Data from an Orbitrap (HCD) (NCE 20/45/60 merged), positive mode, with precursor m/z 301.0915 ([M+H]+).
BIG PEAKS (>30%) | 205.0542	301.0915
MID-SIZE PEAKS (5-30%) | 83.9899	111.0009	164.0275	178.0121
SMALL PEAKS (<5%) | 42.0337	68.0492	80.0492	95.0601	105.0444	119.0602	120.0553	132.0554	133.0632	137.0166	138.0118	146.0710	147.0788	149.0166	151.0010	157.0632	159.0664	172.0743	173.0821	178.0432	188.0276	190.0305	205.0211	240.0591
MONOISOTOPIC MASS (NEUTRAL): 300.0845
Ion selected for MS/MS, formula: C15H14FN4S+
Note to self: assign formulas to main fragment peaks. 205.0542 C9H9N4S+; 173.0821 C9H9N4+; 111.0009 C4H3N2S+
m/z 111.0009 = C4H3N2S+
What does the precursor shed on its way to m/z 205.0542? C6H5F
Top-ranked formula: C15H13FN4S
Equivalents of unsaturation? 11
Which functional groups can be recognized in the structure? benzene ring; pyrazole; aryl fluoride
Give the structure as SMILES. Cc1cc(C)n(-c2nccnc2Sc2ccccc2F)n1
